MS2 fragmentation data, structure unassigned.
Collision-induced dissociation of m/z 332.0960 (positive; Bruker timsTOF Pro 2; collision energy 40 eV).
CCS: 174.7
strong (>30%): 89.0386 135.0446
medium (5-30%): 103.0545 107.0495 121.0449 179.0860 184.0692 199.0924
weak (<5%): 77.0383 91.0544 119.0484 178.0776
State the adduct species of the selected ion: [M+H]+
Which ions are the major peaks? 135.0446 C8H7O2+; 107.0495 C7H7O+; 89.0386 C7H5+
Mass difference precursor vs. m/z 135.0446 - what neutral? C9H11NO2S
Q: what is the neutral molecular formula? C17H17NO4S
Double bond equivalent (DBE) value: 10
Identify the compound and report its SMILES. CN(C(=O)c1cccc(CO)c1)C1CS(=O)(=O)c2ccccc21
